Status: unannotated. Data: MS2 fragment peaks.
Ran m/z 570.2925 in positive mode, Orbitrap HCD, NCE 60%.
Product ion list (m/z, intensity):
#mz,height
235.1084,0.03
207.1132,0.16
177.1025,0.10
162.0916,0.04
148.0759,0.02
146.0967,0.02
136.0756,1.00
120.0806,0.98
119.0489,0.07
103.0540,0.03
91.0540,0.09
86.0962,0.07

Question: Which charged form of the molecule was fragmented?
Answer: [M+H]+
Question: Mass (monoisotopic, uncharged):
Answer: 569.2849
Question: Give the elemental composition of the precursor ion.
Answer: C29H40N5O7+
Question: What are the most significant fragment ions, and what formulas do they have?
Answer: 207.1132 C11H15N2O2+, 177.1025 C10H13N2O+, 162.0916 C10H12NO+, 136.0756 C8H10NO+, 120.0806 C8H10N+, 119.0489 C8H7O+, 91.0540 C7H7+, 86.0962 C5H12N+
Question: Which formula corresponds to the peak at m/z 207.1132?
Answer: C11H15N2O2+
Question: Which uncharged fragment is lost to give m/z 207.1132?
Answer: C18H25N3O5
Question: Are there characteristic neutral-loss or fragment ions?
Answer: 136.0756 = tyrosine immonium, 120.0806 = phenylalanine immonium, 91.0540 = benzyl/tropylium, 86.0962 = leucine/isoleucine immonium
Question: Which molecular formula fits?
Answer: C29H39N5O7
Question: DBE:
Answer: 13
Question: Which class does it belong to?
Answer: Organic acids and derivatives > Carboxylic acids and derivatives > Amino acids, peptides, and analogues
Question: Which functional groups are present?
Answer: carboxylic acid; amide; phenol; primary amine; benzene ring
Question: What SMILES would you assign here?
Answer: CC(C)CC(NC(=O)C(Cc1ccccc1)NC(=O)CNC(=O)C(C)NC(=O)C(N)Cc1ccc(O)cc1)C(=O)O
Question: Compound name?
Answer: DADLE
